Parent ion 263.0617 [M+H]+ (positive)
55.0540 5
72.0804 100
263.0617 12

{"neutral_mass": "262.0543", "candidate_formulas": "C10H15ClN2O2S (+0.6 ppm), C9H15N2O3PS (+1.2 ppm), C9H17Cl2FO3 (+2.1 ppm), C13H8F2N2O2 (-3.7 ppm), C6H13F3N4S2 (+4.0 ppm); 17 CHNOPSFCl formulas within 5 ppm", "formula": "C10H15ClN2O2S", "smiles": "CC(C)(CN)NS(=O)(=O)c1ccccc1Cl", "instrument": "Orbitrap ID-X", "collision_energy": "15% (normalized)"}
